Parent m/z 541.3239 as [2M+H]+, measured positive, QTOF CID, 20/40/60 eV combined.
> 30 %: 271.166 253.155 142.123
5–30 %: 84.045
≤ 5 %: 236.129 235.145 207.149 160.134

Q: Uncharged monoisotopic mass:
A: 270.1580
Q: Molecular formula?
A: C13H22N2O4
Q: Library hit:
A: (3S)-5-methyl-3-{[(5-oxopyrrolidin-2-yl)formamido]methyl}hexanoic acid
Q: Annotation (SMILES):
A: CC(C)CC(CNC(=O)C1CCC(=O)N1)CC(=O)O
